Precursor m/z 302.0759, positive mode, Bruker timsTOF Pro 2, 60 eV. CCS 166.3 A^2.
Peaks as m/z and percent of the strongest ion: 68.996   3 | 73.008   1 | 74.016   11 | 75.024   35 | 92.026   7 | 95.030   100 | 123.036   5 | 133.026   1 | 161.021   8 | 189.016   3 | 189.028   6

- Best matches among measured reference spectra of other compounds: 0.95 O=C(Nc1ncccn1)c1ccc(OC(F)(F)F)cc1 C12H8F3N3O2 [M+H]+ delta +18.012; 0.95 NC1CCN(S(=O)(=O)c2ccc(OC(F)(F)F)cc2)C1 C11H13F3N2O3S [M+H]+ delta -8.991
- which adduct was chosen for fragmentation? [M+H]+
- What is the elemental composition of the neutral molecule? C12H10F3N3O3
- Fragment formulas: 189.016 C8H4F3O2+; 161.021 C7H4F3O+; 68.996 CF3+
- Structure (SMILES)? Cc1noc(CNC(=O)c2cccc(OC(F)(F)F)c2)n1
